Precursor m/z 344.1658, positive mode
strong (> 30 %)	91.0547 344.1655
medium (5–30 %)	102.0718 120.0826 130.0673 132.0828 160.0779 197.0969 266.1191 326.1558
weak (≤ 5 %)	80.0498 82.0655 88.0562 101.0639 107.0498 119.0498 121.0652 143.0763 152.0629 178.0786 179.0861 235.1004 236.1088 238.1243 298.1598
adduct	[M+H]+
formula	C20H22FNO3
precursor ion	C20H23FNO3+
diagnostic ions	91.0547 = benzyl/tropylium
groups	amide, alcohol, benzene ring, pyrrolidine
smiles	c1(OCC(=O)N2CC(F)CC2CO)ccccc1Cc1ccccc1
instrument	Bruker timsTOF Pro 2
collision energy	stepped 20/40/60 eV
ccs	176.3
